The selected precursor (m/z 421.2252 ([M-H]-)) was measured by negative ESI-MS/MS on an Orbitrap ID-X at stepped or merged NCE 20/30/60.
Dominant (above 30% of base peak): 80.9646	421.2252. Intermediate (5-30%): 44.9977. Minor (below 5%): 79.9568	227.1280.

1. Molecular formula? C20H38O7S
2. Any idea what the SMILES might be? C(C)CCC(CC)COC(=O)C(CC(=O)OCC(CC)CCCC)S(=O)(=O)O
3. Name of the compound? Docusate
